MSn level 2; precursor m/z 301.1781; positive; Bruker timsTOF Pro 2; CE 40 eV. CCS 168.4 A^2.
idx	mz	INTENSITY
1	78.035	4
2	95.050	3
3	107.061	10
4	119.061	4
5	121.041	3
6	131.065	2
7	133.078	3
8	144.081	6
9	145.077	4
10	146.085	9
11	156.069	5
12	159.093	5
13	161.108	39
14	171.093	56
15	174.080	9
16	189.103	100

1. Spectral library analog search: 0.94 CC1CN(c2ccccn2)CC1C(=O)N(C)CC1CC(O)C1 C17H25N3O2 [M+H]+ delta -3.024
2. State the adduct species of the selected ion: [M+H]+
3. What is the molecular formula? C15H20N6O
4. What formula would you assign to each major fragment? 189.103 C11H13N2O+; 174.080 C8H8N5+; 171.093 C11H11N2+; 161.108 C10H13N2+; 159.093 C10H11N2+; 146.085 C9H10N2+; 144.081 C10H10N+; 107.061 C6H7N2+
5. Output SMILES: CC1CN(c2ccccn2)CC1C(=O)N(C)Cc1nnc[nH]1
